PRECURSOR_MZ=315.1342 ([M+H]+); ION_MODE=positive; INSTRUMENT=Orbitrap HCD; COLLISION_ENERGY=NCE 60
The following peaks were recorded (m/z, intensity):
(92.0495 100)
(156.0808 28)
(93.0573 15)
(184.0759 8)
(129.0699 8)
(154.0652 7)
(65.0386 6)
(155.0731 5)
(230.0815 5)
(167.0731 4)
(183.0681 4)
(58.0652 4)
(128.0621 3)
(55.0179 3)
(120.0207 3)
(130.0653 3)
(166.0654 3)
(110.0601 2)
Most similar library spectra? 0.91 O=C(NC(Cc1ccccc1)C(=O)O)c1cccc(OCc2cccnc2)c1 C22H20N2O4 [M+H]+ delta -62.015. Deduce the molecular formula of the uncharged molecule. C17H18N2O4. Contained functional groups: carboxylic acid, amide, benzene ring, pyridine. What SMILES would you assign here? CC(C)(NC(=O)c1cccc(OCc2cccnc2)c1)C(=O)O.
